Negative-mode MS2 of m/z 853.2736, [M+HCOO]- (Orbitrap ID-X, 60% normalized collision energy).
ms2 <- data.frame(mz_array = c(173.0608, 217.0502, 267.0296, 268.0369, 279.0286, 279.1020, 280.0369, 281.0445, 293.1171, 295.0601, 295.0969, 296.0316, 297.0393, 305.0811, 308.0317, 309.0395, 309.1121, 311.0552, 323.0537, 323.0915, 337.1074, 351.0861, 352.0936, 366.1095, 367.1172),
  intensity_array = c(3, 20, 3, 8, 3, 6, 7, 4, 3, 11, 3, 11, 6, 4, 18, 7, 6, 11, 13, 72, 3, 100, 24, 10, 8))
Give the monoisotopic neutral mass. 808.2790
What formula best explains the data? C38H48O19
Which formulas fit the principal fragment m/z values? 367.1172 C21H19O6-, 366.1095 C21H18O6-, 337.1074 C20H17O5-
Chemical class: Flavonoids / Flavonoid glycosides
Natural-product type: Shikimates and Phenylpropanoids; Flavonoids; Flavonols
Deduced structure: COc1ccc(-c2oc3c(CC=C(C)C)c(OC4OC(CO)C(O)C(O)C4O)cc(O)c3c(=O)c2OC2OC(C)C(O)C(O)C2OC2OCC(O)C(O)C2O)cc1
Name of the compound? Epimedin B
